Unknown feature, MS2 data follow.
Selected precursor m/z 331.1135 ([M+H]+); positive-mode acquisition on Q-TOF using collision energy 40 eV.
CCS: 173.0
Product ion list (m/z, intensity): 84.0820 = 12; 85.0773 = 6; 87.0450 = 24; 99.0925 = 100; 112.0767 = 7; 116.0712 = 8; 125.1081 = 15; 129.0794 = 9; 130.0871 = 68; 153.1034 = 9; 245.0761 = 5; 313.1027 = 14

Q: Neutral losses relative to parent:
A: H2O (water) to 313.1027
Q: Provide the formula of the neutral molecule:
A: C14H19FN2O4S
Q: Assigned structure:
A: c1(S(=O)(=O)N2CCN(CCCC(=O)O)CC2)ccccc1F
Q: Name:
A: 4-[4-(2-fluorobenzenesulfonyl)piperazin-1-yl]butanoic acid
